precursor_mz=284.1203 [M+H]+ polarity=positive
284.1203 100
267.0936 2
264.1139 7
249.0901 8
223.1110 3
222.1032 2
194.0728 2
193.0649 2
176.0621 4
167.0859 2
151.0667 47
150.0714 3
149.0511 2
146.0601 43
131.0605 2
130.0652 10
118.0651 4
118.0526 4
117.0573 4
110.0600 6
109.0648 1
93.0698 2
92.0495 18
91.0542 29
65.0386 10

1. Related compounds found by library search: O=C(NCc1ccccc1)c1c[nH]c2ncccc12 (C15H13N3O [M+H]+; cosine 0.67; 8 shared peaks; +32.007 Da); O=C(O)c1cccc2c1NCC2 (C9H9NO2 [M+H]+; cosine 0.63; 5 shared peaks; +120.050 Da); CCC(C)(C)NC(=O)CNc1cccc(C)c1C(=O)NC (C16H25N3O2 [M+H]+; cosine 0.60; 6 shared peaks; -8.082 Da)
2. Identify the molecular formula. C16H14FN3O
3. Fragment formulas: 264.1139 C16H14N3O+; 249.0901 C15H11N3O+; 176.0621 C9H7FN3+; 151.0667 C8H8FN2+; 91.0542 C7H7+
4. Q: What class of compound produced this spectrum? Organoheterocyclic compounds > Diazanaphthalenes > Benzodiazines
5. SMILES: Cc1ccccc1-n1c(CF)nc2ccc(N)cc2c1=O
6. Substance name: afloqualone
7. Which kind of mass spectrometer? Orbitrap ID-X
8. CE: stepped or merged NCE 20/45/60
